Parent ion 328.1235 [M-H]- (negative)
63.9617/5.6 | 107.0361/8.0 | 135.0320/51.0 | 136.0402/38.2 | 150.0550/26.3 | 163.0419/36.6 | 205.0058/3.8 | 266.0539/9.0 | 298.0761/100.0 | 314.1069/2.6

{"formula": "C15H23NO5S", "fragments": "298.0761 C13H16NO5S-; 150.0550 C8H8NO2-; 63.9617 O2S-", "groups": "methoxy; aniline nitrogen; sulfonamide; benzene ring", "smiles": "COc1cc(C)c(NS(=O)(=O)CC(OC)C2CC2)cc1OC", "instrument": "Bruker timsTOF Pro 2", "collision_energy": "40 eV", "ccs": "177.8"}
